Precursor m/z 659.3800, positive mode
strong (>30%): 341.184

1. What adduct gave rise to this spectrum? [2M+Na]+
2. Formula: C18H26N2O3
3. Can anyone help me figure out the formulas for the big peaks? 341.184 C18H26N2NaO3+
4. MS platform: Bruker timsTOF Pro 2
5. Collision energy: stepped 20/40/60 eV
6. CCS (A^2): 245.8
